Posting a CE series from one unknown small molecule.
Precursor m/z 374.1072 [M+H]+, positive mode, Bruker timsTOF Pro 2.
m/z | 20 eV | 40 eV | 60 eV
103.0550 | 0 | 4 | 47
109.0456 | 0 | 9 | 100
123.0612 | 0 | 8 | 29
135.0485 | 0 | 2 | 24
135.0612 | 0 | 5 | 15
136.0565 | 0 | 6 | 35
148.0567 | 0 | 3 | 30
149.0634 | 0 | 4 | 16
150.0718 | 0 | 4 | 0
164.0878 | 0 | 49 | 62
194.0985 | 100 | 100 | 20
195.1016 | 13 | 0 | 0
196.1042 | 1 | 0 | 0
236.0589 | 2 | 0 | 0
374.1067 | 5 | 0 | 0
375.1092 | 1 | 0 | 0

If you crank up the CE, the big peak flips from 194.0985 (C11H13FNO+) to 109.0456 (C7H6F+).
Fragment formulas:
194.0985 C11H13FNO+; 164.0878 C10H11FN+; 149.0634 C9H8FN+; 148.0567 C9H7FN+; 136.0565 C8H7FN+; 135.0612 C9H8F+; 135.0485 C8H6FN+; 123.0612 C8H8F+
MolecularFormula:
C19H17ClFN3O2
What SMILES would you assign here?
c1cccc(C2CN(Cc3nc(-c4cccc(Cl)c4)no3)CCO2)c1F
